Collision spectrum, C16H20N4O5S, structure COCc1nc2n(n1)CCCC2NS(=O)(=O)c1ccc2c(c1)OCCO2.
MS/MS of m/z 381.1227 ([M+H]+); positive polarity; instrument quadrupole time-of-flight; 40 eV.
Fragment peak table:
134.072	202
135.045	286
136.087	896
150.091	565
166.098	999
216.077	546
285.136	324
349.097	271
